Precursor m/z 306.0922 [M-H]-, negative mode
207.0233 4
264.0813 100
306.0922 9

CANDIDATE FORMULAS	C9H20F2NO6P (-0.5 ppm), C10H20ClF2NO5 (-1.1 ppm), C14H17N3O3S (+1.3 ppm), C14H15ClFN5 (-1.7 ppm), C9H18ClN7OS (+4.1 ppm); 26 CHNOPSFCl formulas within 5 ppm
FORMULA	C14H17N3O3S
RDBE	8
SMILES	COC(=O)c1cnc(NCCCNC(C)=O)c2ccsc12
INSTRUMENT	Orbitrap ID-X
COLLISION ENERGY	30% (normalized)
